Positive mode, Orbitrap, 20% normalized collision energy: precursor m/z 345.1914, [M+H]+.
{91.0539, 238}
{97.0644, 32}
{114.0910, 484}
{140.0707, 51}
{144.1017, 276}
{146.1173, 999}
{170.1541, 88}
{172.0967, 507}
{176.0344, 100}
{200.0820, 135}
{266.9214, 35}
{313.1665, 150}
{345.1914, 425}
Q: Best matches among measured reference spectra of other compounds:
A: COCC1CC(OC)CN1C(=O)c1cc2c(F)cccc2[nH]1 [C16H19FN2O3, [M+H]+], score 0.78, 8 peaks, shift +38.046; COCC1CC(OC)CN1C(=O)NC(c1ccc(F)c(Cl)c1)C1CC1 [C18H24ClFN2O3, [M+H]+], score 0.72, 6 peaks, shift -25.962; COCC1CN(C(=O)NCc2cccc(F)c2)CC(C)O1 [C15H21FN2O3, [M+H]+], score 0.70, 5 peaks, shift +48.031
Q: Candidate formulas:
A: C14H28F3N2O2P (+0.2 ppm), C18H32O2S2 (-0.7 ppm), C18H24N4O3 (-2.1 ppm), C9H26FN8O3P (-2.4 ppm); 24 CHNOPSFCl formulas within 5 ppm
Q: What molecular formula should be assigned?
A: C18H24N4O3
Q: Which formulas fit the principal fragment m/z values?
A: 313.1665 C17H21N4O2+, 200.0820 C11H10N3O+, 172.0967 C8H14NO3+, 146.1173 C7H16NO2+, 144.1017 C7H14NO2+, 140.0707 C7H10NO2+, 114.0910 C6H12NO+, 91.0539 C7H7+
Q: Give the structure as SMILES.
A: COCC1CC(OC)CN1C(=O)Nc1cnn(Cc2ccccc2)c1
